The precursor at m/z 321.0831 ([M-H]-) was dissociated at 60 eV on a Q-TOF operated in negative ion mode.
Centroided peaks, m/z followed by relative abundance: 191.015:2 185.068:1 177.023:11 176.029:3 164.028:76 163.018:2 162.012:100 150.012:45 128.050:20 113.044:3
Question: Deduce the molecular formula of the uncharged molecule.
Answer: C16H19ClN2OS
Question: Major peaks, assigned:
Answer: 164.028 C9H7ClN-, 162.012 C9H5ClN-, 150.012 C8H5ClN-
Question: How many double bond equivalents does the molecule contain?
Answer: 8
Question: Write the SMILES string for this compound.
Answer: O=C(Cc1c[nH]c2ccc(Cl)cc12)NCC1CCSCC1
Question: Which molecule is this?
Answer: 2-(5-chloro-1H-indol-3-yl)-N-[(thian-4-yl)methyl]acetamide
